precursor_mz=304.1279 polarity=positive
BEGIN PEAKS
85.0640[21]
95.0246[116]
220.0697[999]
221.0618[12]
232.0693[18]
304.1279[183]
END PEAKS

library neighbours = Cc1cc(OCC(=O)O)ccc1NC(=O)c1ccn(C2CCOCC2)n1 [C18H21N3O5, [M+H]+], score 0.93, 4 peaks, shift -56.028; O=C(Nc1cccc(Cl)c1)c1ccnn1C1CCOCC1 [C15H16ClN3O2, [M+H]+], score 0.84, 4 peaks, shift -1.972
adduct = [M+H]+
formula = C13H16F3N3O2
fragments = 220.0697 C8H9F3N3O+
smiles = O=C(c1ccnn1C1CCOCC1)N1CCC1C(F)(F)F
instrument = Bruker timsTOF Pro 2
collision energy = 20 eV
ccs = 159.4
